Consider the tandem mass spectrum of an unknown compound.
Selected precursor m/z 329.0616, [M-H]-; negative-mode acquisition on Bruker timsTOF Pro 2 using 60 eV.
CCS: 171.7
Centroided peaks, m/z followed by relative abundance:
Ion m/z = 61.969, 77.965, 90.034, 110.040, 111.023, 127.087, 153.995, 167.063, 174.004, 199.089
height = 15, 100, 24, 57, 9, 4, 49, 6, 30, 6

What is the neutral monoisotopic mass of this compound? 330.0686
Which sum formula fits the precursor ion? C13H14FN2O5S-
Write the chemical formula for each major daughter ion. 174.004 C6H5FNO2S-; 127.087 C6H11N2O-; 90.034 C6H4N-; 77.965 NO2S-; 61.969 NOS-
m/z 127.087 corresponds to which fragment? C6H11N2O-
What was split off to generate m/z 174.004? C7H9NO3
Empirical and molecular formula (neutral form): C13H15FN2O5S
RDBE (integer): 7
Detected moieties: carboxylic acid, amide, sulfonamide, benzene ring, aryl fluoride
Resolved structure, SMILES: NC(=O)C1CCC(NS(=O)(=O)c2ccc(C(=O)O)cc2F)C1
